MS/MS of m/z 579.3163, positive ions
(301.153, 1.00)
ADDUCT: [2M+Na]+
NEUTRAL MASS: 278.1630
FORMULA: C15H22N2O3
INSTRUMENT: Bruker timsTOF Pro 2
COLLISION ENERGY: 40 eV
CCS: 238.9
